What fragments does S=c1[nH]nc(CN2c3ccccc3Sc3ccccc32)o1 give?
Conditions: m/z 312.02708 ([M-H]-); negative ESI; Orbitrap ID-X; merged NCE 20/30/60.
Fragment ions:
41.99802 ... 6.5
57.97510 ... 100.0
113.98874 ... 66.7 C3H2N2OS-
280.05455 ... 11.3 C15H10N3OS-
312.02621 ... 16.0 C15H10N3OS2-
